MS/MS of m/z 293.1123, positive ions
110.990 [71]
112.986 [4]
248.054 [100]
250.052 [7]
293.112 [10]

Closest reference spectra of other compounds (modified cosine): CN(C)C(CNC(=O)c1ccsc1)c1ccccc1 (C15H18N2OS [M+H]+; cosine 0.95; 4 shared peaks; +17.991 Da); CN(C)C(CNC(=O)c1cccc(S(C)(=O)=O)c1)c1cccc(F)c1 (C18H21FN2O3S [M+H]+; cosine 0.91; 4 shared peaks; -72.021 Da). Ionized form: [M+H]+. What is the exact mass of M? 292.1046. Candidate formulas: C15H17FN2OS (+1.6 ppm), C9H20Cl2F2N4 (+5.9 ppm), C15H20N2S2 (-6.0 ppm); 39 CHNOPSFCl formulas within 10 ppm. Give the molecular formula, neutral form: C15H17FN2OS. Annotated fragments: 248.054 C13H11FNOS+, 110.990 C5H3OS+. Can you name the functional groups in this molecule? amide, tertiary amine, benzene ring, thiophene, aryl fluoride. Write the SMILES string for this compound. c1cc(F)cc(C(CNC(=O)c2ccsc2)N(C)C)c1. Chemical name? N-[2-(dimethylamino)-2-(3-fluorophenyl)ethyl]thiophene-3-carboxamide. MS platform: Bruker timsTOF Pro 2. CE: 20 eV. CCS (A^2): 166.6.
